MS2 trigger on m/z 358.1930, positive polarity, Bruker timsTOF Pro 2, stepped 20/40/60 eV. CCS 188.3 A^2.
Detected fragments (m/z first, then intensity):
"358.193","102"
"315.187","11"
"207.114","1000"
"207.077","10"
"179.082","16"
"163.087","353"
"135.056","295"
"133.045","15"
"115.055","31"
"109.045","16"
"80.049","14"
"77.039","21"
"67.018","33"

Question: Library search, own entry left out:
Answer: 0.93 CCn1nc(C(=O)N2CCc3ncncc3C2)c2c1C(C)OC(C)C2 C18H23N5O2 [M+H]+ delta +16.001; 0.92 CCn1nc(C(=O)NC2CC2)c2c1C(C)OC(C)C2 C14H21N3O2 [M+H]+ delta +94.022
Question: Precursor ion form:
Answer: [M+H]+
Question: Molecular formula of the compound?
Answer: C20H24FN3O2
Question: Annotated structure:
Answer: CCn1nc(C(=O)NC2(c3ccccc3F)CC2)c2c1C(C)OC(C)C2
